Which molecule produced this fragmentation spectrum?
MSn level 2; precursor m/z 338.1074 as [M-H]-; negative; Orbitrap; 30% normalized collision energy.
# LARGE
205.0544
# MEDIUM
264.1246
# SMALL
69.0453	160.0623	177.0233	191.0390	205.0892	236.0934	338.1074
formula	C17H17N5OS
smiles	CCn1c(SCC(=O)Nc2ccccc2)nnc1-c1cccnc1
